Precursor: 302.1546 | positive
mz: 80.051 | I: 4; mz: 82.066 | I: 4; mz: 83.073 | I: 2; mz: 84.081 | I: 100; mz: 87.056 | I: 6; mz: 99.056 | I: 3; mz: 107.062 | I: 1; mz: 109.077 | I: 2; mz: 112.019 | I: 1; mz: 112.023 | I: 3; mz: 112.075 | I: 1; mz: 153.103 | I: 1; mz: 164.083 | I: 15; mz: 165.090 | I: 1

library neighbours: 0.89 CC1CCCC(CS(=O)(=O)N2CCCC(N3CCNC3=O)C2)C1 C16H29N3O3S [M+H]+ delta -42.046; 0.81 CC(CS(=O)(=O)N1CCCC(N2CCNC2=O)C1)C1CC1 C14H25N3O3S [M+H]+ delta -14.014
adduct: [M+H]+
neutral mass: 301.1460
formula: C13H23N3O3S
fragments: 87.056 C3H7N2O+, 84.081 C5H10N+, 82.066 C5H8N+, 80.051 C5H6N+
smiles: CC1CC(S(=O)(=O)N2CCCC(N3CCNC3=O)C2)C1
instrument: Bruker timsTOF Pro 2
collision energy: 60 eV
